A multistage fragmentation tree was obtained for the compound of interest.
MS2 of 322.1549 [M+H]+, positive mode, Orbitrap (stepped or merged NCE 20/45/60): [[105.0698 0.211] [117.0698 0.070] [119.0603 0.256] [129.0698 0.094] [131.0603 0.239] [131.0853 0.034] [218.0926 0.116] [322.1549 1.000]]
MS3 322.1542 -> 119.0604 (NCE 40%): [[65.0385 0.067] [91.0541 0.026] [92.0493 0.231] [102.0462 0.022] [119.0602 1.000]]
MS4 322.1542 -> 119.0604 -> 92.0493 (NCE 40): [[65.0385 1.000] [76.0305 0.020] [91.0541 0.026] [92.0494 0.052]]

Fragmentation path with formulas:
C19H20N3O2+ -(C12H13NO2)-> C7H7N2+ -(CHN)-> C6H6N+
formula: C19H19N3O2
smiles: n1(CC(=O)NCC2Cc3ccccc3CO2)cnc2ccccc21
